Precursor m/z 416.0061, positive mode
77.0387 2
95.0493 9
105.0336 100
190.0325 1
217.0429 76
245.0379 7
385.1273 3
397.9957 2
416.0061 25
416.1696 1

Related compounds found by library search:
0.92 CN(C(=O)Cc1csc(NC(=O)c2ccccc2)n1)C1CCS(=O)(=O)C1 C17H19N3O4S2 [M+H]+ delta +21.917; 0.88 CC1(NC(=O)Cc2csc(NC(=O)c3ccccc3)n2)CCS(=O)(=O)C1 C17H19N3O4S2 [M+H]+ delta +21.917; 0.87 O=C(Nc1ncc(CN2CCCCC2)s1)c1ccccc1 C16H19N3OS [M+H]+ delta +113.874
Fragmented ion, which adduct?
[M+H]+
Assigned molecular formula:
C18H14BrN3O2S
Identify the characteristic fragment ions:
105.0336 = benzoyl, 77.0387 = phenyl
Compound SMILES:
O=C(Cc1csc(NC(=O)c2ccccc2)n1)Nc1cccc(Br)c1
Instrument:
Orbitrap ID-X
Which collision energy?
stepped or merged NCE 20/30/60
